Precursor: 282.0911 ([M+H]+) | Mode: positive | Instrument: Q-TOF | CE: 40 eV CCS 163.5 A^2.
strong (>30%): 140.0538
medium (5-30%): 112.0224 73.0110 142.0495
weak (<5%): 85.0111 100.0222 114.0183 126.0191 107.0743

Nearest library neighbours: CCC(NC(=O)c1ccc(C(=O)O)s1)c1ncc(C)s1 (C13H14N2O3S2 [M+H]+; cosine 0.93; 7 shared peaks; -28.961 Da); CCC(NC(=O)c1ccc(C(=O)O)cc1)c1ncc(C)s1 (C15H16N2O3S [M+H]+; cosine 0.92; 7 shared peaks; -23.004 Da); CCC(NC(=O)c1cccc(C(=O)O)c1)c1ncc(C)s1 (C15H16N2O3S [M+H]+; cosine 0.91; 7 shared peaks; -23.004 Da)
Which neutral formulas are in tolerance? C12H15N3O3S (+1.5 ppm), C10H17F2N3S2 (+2.2 ppm), C10H17FNO5P (+3.5 ppm), C7H16ClN7OS (+4.5 ppm); 32 CHNOPSFCl formulas within 10 ppm
Q: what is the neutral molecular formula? C12H15N3O3S
Give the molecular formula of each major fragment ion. 140.0538 C7H10NS+; 112.0224 C5H6NS+
Rings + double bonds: 7
Which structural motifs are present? amide; methoxy; thiazole
SMILES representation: CCC(NC(=O)c1cc(OC)no1)c1ncc(C)s1
